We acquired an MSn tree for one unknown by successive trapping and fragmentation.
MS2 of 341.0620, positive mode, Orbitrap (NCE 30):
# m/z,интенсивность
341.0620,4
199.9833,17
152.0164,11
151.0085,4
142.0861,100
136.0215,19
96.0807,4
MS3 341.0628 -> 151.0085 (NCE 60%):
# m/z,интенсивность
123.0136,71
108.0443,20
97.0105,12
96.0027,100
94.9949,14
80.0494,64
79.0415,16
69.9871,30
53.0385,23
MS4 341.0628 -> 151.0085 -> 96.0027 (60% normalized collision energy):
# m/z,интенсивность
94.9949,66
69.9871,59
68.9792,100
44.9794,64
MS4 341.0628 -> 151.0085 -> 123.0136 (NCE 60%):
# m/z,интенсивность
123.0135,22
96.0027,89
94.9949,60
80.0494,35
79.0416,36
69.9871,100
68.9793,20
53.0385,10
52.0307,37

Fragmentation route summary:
C14H17N2O4S2+ -(C7H12NO3S)-> C7H5NOS+ -(C2HNO)-> C5H4S+
C14H17N2O4S2+ -(C7H12NO3S)-> C7H5NOS+ -(CO)-> C6H5NS+
Ion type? [M+H]+
What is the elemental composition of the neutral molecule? C14H16N2O4S2
Which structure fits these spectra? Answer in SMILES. CCC1C(C(=O)O)CCN1S(=O)(=O)c1cnc2ccsc2c1
Any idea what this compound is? 2-ethyl-1-{thieno[3,2-b]pyridine-6-sulfonyl}pyrrolidine-3-carboxylic acid
